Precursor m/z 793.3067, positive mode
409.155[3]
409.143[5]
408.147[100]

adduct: [2M+Na]+
neutral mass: 385.1572
formula: C19H23N5O2S
fragments: 408.147 C19H23N5NaO2S+
instrument: Bruker timsTOF Pro 2
collision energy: 60 eV
ccs: 279.6
